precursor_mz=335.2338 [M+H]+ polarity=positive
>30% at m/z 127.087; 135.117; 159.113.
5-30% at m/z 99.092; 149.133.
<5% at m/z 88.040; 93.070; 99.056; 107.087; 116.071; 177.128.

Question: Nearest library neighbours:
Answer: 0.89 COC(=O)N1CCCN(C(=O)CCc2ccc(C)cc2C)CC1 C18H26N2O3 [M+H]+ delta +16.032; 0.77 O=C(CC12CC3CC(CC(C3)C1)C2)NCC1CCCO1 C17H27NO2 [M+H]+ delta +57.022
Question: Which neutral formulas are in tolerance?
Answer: C17H35O4P (-2.3 ppm), C19H30N2O3 (+2.6 ppm), C17H32F2N2S (+3.3 ppm), C12H27FN8O2 (+7.3 ppm), C16H34N2O3S (-7.5 ppm); 16 CHNOPSFCl formulas within 10 ppm
Question: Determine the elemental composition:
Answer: C19H30N2O3
Question: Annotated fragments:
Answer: 159.113 C7H15N2O2+, 149.133 C11H17+, 135.117 C10H15+, 127.087 C6H11N2O+, 99.092 C5H11N2+
Question: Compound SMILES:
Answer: COC(=O)N1CCCN(C(=O)CC23CC4CC(CC(C4)C2)C3)CC1
Question: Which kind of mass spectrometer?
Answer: Bruker timsTOF Pro 2
Question: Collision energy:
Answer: 40 eV
Question: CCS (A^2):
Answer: 180.5
